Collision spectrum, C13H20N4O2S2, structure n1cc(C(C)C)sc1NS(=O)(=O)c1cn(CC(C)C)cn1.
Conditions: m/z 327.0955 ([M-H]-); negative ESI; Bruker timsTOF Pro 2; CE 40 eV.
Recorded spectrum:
over 30%: [123.0922 [C7H11N2-], 140.0409 [C6H8N2S-], 187.0544 [C7H11N2O2S-], 125.0175 [C5H5N2S-]]
up to 5%: [107.0588, 98.0070]
